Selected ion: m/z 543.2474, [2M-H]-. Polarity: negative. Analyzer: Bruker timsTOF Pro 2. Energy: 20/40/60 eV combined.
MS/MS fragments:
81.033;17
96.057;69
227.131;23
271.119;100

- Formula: C14H16N4O2
- Which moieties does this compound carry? carboxylic acid; tertiary amine; benzene ring
- Name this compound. 2-[(4-methyl-4H-1,2,4-triazol-3-yl)methyl]-1,2,3,4-tetrahydroisoquinoline-4-carboxylic acid
- Which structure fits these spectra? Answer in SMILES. Cn1cnnc1CN1Cc2ccccc2C(C(=O)O)C1
